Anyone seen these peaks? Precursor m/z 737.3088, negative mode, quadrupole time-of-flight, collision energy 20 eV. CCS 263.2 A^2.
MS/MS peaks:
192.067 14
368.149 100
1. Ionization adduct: [2M-H]-
2. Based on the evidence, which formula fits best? C21H23NO5
3. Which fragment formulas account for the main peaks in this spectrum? 368.149 C21H22NO5-, 192.067 C10H10NO3-
4. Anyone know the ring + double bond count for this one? 11
5. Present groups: carboxylic acid; amide; benzene ring
6. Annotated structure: CCC(CNC(=O)c1ccc2c(c1)OCCCO2)(C(=O)O)c1ccccc1
